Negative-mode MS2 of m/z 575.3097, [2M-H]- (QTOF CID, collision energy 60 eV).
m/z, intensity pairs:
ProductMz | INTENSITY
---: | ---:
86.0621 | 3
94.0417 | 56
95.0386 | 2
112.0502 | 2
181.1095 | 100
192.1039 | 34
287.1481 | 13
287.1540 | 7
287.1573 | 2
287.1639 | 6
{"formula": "C15H20N4O2", "precursor_ion": "C30H39N8O4-", "smiles": "N(C(=O)C(C)(C)Cc1ccc(O)cc1)C(C)c1nc[nH]n1"}
